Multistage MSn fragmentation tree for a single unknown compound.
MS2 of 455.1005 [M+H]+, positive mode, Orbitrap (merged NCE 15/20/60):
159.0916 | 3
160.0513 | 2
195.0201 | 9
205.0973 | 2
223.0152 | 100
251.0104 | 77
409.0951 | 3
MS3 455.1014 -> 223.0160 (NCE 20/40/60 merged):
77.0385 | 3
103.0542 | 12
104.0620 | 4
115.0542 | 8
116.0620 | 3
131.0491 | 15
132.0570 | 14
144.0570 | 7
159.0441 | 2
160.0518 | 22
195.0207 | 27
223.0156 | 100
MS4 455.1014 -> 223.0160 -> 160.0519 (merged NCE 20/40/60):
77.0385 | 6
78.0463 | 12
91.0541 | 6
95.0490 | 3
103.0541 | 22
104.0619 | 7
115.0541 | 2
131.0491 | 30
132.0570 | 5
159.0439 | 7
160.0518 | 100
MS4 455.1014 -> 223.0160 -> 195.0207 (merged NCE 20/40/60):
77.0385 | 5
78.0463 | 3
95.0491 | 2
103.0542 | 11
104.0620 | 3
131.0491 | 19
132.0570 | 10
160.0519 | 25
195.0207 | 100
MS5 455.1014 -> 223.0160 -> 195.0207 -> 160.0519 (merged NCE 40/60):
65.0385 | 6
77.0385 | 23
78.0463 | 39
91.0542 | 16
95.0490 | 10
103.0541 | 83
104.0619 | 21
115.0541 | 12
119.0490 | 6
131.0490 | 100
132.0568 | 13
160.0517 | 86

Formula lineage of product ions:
C23H20ClN2O6+ -(C12H12N2O3)-> C11H8ClO3+ -(CClO)-> C10H8O2+
C23H20ClN2O6+ -(C12H12N2O3)-> C11H8ClO3+ -(CO)-> C10H8ClO2+ -(Cl)-> C10H8O2+
Formula	C23H19ClN2O6
Class	Organic acids and derivatives / Carboxylic acids and derivatives
Smiles	Cc1c(CC(=O)NC(Cc2c[nH]c3ccccc23)C(=O)O)c(=O)oc2cc(O)c(Cl)cc12
